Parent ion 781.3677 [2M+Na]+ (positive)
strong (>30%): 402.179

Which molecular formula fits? C22H25N3O3. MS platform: Bruker timsTOF Pro 2. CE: 20/40/60 eV combined. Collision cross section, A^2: 275.7.
